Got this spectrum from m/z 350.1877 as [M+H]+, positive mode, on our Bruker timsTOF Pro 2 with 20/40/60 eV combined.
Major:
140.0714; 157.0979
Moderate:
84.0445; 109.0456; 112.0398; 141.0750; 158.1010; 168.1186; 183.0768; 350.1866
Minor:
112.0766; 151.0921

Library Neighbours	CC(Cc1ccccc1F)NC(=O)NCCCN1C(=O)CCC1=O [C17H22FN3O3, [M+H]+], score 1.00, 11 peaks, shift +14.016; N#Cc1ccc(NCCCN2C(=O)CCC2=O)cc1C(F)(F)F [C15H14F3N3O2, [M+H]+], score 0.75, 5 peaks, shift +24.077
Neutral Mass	349.1802
Formula	C18H24FN3O3
Fragments	157.0979 C7H13N2O2+, 112.0398 C5H6NO2+, 109.0456 C7H6F+
Smiles	CC(C)(CNC(=O)NCCCN1C(=O)CCC1=O)c1ccccc1F
